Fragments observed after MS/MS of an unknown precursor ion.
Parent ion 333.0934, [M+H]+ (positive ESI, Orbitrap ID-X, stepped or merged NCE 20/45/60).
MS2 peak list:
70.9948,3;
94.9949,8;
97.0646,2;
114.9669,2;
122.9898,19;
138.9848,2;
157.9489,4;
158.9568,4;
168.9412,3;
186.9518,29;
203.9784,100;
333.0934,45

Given [M+H]+, one obtains M = 333.0934 - 1.0073 = 332.0861 Da.
Formula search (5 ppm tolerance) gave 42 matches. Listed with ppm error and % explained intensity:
C13H20N2O4S2 -1.0 ppm, 100%
C9H17FN2O10 -1.8 ppm, 78%
C11H20ClF2N2O3P -2.1 ppm, 78%
C13H20N2O4S2 explains m/z 122.9898 as C6H3OS+, a fragment for which C9H17FN2O10 has no subformula.
The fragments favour C13H20N2O4S2 (-1.0 ppm; RDBE 5).
Main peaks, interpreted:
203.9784 C6H6NO3S2+, loss of C7H15NO
186.9518 C6H3O3S2+, loss of C7H18N2O
168.9412 C6HO2S2+, loss of C7H20N2O2
158.9568 C5H3O2S2+, loss of C8H18N2O2
157.9489 C5H2O2S2+, loss of C8H19N2O2
122.9898 C6H3OS+, loss of C7H18N2O3S
94.9949 C5H3S+, loss of C8H18N2O4S
Structural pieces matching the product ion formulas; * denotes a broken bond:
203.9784 *C(=O)c1sc(S(N)(=O)=O)cc1C
186.9518 *C(=O)c1sc(S(*)(=O)=O)cc1C
158.9568 *c1sc(S(*)(=O)=O)cc1C
157.9489 *c1sc(S(*)(=O)=O)cc1C
What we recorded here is N,3-dimethyl-N-[(oxan-3-yl)methyl]-5-sulfamoylthiophene-2-carboxamide, with formula C13H20N2O4S2 and SMILES Cc1cc(S(N)(=O)=O)sc1C(=O)N(C)CC1CCCOC1.
